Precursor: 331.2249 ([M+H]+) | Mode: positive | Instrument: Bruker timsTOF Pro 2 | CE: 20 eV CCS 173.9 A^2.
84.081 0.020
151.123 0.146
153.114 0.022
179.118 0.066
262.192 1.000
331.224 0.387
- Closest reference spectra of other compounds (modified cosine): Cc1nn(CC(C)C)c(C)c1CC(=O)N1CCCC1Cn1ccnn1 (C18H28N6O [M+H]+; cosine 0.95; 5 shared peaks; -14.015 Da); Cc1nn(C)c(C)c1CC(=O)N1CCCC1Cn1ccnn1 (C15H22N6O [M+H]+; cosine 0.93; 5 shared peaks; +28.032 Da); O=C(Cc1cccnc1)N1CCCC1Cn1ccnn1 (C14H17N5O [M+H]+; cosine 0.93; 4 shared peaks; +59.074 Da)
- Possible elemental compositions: C14H27FN6O2 (-1.0 ppm), C17H26N6O (+2.5 ppm), C14H30N6OS (-7.7 ppm); 17 CHNOPSFCl formulas within 10 ppm
- Anyone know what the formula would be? C17H26N6O
- Peak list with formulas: 262.192 C15H24N3O+, 179.118 C10H15N2O+, 151.123 C9H15N2+
- Key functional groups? amide, pyrrolidine, pyrazole
- Identified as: 2-(3,5-diethyl-1-methyl-1H-pyrazol-4-yl)-1-[(2S)-2-[(1H-1,2,3-triazol-1-yl)methyl]pyrrolidin-1-yl]ethan-1-one
- Propose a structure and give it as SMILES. CCc1nn(C)c(CC)c1CC(=O)N1CCCC1Cn1ccnn1
